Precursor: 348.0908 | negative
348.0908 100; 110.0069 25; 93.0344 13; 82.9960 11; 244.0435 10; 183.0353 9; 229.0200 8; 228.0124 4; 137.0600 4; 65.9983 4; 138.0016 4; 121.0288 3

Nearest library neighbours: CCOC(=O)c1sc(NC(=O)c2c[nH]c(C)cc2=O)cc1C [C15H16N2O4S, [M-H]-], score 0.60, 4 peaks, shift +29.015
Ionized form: [M-H]-
What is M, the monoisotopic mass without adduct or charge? 349.0984
Chemical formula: C17H19NO5S
Calculated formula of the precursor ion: C17H18NO5S-
Determine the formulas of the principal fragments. 244.0435 C13H10NO2S-; 110.0069 C5H4NS-; 93.0344 C6H5O-
Which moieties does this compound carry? ester, amide, methoxy, benzene ring, thiophene
Which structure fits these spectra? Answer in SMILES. CCOC(=O)c1sc(NC(=O)c2c(OC)cccc2OC)cc1C
MS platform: Orbitrap ID-X, MSn scans merged into one pseudo-MS2
Collision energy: stepped or merged NCE 20/40/45/60
